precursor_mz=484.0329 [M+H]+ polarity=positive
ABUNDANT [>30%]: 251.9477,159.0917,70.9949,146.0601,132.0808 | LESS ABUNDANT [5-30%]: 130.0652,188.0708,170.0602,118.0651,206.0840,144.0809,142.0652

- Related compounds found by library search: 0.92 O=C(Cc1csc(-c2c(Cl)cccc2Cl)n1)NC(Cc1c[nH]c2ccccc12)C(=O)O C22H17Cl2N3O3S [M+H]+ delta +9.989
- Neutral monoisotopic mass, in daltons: 483.0252
- Which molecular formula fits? C22H18BrN3O3S
- Which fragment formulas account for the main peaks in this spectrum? 251.9477 C10H7BrNS+, 188.0708 C11H10NO2+, 170.0602 C11H8NO+, 159.0917 C10H11N2+, 144.0809 C10H10N+, 132.0808 C9H10N+, 130.0652 C9H8N+, 118.0651 C8H8N+
- RDB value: 15
- Likely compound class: Organic acids and derivatives > Carboxylic acids and derivatives
- Elucidated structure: c1c(Br)cccc1-c1nc(CC(=O)NC(Cc2c[nH]c3ccccc23)C(=O)O)cs1
- Instrument: Orbitrap ID-X
- Collision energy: NCE 60
